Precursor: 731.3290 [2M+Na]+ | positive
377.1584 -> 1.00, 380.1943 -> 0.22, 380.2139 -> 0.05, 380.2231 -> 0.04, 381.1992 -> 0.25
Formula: C19H22N4O3
Precursor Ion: C38H44N8NaO6+
Instrument: Bruker timsTOF Pro 2
Collision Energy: 60 eV
Ccs: 264.2
